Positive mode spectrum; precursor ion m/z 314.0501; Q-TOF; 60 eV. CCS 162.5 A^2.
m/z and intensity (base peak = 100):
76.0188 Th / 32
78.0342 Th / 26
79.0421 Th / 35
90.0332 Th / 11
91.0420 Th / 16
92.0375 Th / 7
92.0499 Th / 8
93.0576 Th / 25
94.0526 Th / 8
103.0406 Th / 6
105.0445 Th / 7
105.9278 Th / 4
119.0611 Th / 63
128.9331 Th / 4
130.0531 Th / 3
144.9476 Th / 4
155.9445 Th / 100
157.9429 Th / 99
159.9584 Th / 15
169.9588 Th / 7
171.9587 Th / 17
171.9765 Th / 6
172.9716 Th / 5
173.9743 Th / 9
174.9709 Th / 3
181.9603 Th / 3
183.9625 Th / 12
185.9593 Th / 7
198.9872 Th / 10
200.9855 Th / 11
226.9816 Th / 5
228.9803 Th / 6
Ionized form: [M+H]+
What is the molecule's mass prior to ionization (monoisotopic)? 313.0426
What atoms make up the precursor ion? C12H17BrN3O2+
Identify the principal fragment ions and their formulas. 198.9872 C7H8BrN2+, 183.9625 C6H5BrN2+, 169.9588 C6H5BrN+, 155.9445 C5H3BrN+, 119.0611 C7H7N2+, 79.0421 C5H5N+, 78.0342 C5H4N+, 76.0188 C5H2N+
Calculated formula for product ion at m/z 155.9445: C5H3BrN+
Assign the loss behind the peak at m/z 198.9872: C5H9NO2
Elemental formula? C12H16BrN3O2
What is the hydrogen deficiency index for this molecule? 6
Detected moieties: amide, aniline nitrogen, pyridine, morpholine, aryl bromide
Top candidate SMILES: C1COCCN1C(=O)c1cc(Br)cnc1N(C)C
